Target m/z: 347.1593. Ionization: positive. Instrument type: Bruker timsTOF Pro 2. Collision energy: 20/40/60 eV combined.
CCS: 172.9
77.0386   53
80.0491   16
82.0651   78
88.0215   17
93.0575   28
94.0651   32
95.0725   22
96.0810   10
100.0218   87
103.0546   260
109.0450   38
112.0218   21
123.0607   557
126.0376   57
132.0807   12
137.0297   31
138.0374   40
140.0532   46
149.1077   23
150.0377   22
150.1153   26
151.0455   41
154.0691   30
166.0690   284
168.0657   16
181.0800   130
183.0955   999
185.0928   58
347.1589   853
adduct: [M+H]+
formula: C19H23FN2OS
precursor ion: C19H24FN2OS+
fragments: 183.0955 C9H15N2S+, 166.0690 C9H12NS+, 123.0607 C8H8F+
diagnostic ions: 77.0386 = phenyl
smiles: Cc1csc(C2CCN(C(=O)CC(C)c3ccc(F)cc3)CC2)n1
